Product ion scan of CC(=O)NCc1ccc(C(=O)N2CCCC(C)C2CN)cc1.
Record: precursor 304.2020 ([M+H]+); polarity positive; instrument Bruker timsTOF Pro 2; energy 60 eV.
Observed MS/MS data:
```
* 77.0399;25 <C6H5+>
* 79.0554;28 <C6H7+>
* 89.0396;66 <C7H5+>
* 105.0340;18 <C7H5O+>
* 106.0660;100 <C7H8N+>
* 116.0500;14 <C8H6N+>
* 134.0606;48 <C8H8NO+>
* 176.0711;31 <C10H10NO2+>
```
